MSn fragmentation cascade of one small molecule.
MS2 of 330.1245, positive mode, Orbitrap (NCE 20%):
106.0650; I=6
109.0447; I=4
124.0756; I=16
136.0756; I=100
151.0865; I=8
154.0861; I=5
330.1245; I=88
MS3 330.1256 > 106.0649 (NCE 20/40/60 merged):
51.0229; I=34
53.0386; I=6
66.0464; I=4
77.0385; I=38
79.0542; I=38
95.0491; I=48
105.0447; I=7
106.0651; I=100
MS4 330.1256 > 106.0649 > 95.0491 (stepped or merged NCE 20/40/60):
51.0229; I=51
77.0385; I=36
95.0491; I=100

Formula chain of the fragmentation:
C17H17FN3O3+ -(C10H9FN2O3)-> C7H8N+
Ion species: [M+H]+. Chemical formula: C17H16FN3O3. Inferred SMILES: c1(Cc2noc(=O)n2Cc2nc(C)ccc2OC)ccc(F)cc1.
